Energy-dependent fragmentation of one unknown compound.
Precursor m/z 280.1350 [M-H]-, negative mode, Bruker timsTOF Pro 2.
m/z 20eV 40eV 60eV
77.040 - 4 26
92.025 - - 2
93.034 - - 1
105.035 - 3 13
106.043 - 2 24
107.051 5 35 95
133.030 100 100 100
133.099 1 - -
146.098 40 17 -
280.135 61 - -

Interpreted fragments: 146.098 C10H12N-, 133.030 C8H5O2-, 107.051 C7H7O-, 106.043 C7H6O-, 105.035 C7H5O-, 77.040 C6H5-
Which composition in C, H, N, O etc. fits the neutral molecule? C18H19NO2
Translate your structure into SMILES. O=C(Cc1ccccc1O)Nc1cccc2c1CCCC2
